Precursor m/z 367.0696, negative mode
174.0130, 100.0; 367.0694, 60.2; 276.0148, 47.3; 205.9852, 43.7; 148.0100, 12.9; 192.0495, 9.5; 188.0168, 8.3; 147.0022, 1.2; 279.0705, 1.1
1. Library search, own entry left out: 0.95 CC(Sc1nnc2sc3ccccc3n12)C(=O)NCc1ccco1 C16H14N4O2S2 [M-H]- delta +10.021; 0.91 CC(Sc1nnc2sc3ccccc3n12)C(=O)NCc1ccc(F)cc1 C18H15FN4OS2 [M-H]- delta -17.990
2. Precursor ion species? [M-H]-
3. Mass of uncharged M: 368.0766
4. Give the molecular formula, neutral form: C18H16N4OS2
5. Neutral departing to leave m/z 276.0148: C7H7
6. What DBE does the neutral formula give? 13
7. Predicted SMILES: CC(Sc1nnc2sc3ccccc3n12)C(=O)NCc1ccccc1
8. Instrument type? Bruker timsTOF Pro 2
9. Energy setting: stepped 20/40/60 eV
10. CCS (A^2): 190.9
